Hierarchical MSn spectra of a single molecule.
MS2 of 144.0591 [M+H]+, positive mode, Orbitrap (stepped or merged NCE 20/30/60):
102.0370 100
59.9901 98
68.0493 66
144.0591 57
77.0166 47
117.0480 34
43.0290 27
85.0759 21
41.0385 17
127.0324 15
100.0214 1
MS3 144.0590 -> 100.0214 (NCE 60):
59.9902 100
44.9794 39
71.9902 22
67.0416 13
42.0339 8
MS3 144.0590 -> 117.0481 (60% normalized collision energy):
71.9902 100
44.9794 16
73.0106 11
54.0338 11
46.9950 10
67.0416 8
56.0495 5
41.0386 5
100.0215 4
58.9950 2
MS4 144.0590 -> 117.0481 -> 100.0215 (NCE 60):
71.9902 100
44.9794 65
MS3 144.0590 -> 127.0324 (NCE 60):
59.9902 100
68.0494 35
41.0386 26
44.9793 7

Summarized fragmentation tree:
C5H10N3S+ -(CH4N2)-> C4H6NS+
C5H10N3S+ -(CHN)-> C4H9N2S+ -(H3N)-> C4H6NS+
C5H10N3S+ -(H3N)-> C5H7N2S+
Question: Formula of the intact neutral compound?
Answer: C5H9N3S
Question: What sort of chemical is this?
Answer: Organosulfur compounds > Isothioureas
Question: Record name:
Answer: Kevetrin
Question: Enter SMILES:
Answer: N#CCCCSC(=N)N
